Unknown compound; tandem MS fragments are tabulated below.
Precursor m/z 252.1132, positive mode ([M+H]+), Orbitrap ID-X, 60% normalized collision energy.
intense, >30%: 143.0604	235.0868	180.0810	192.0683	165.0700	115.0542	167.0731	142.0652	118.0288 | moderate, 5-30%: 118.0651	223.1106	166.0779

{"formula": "C15H13N3O", "smiles": "Cc1ccc(-c2cc(-c3ccco3)nc(N)n2)cc1"}
